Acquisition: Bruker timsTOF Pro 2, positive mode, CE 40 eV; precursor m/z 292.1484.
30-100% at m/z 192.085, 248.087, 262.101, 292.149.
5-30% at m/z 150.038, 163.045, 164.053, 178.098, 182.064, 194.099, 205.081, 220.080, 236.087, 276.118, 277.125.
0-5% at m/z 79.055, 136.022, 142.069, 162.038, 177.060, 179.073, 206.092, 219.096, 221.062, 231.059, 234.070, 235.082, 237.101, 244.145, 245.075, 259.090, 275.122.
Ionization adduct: [M+H]+. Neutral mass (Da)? 291.1405. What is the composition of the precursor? C15H22N3OS+. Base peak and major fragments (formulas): 277.125 C14H19N3OS+, 276.118 C14H18N3OS+, 262.101 C13H16N3OS+, 248.087 C12H14N3OS+, 245.075 C13H13N2OS+, 236.087 C11H14N3OS+, 231.059 C12H11N2OS+. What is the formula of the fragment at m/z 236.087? C11H14N3OS+. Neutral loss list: CH3 (a methyl radical) to 277.125. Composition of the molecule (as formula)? C15H21N3OS. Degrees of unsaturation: 7. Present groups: thiazole. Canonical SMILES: CCc1n[nH]c(=O)c(-c2nc(C(C)CC)cs2)c1CC.
